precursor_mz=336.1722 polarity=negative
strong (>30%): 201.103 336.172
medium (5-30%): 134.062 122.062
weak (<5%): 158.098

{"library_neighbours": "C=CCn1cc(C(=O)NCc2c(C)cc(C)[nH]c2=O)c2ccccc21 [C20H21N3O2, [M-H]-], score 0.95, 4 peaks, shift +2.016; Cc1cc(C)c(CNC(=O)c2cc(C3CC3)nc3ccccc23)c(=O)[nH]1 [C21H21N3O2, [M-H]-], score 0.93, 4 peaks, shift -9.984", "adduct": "[M-H]-", "candidate_formulas": "C20H23N3O2 (+1.3 ppm), C14H29Cl2N5 (-1.6 ppm), C12H28ClN7S (-6.1 ppm), C15H29FNO4P (-7.0 ppm), C13H28N3O5P (+8.4 ppm); 30 CHNOPSFCl formulas within 10 ppm", "formula": "C20H23N3O2", "smiles": "CCCn1cc(C(=O)NCc2c(C)cc(C)[nH]c2=O)c2ccccc21", "instrument": "Bruker timsTOF Pro 2", "collision_energy": "stepped 20/40/60 eV", "ccs": "191.5"}
